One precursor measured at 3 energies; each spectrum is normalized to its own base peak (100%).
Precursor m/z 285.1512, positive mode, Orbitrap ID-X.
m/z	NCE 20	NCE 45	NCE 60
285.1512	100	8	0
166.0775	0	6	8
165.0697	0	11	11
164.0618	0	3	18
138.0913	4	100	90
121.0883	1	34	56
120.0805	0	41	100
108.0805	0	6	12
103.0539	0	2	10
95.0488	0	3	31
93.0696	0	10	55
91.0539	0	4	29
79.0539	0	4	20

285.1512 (C16H18FN4+) rules the low-energy spectrum, and 120.0805 (C8H10N+) rules the high-energy one.
1. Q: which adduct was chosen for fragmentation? [M+H]+
2. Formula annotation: C16H17FN4
3. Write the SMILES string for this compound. Cc1ccc(CNc2nc3ccc(F)cc3n2C)nc1C
